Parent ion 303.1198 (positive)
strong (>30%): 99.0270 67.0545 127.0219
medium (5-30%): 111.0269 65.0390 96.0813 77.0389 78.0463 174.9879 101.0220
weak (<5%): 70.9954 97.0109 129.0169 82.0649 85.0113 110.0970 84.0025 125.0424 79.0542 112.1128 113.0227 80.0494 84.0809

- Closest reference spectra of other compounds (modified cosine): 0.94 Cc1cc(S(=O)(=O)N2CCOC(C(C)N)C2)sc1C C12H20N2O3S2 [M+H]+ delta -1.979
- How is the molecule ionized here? [M+H]+
- Molecule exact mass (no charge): 302.1123
- Formula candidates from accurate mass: C13H22N2O2S2 (+0.8 ppm), C14H23O3PS (+6.5 ppm), C24H14 (+9.8 ppm); 47 CHNOPSFCl formulas within 10 ppm
- What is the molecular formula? C13H22N2O2S2
- Assigned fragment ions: 111.0269 C6H7S+; 99.0270 C5H7S+; 67.0545 C5H7+
- Groups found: primary amine; sulfonamide; piperidine; thiophene
- Output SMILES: O=S(=O)(c1cc(C)c(C)s1)N1CCCC(C(C)N)C1
- What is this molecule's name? 1-{1-[(4,5-dimethylthiophen-2-yl)sulfonyl]piperidin-3-yl}ethan-1-amine
- MS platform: Bruker timsTOF Pro 2
- CE: 60 eV
- CCS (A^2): 170.6
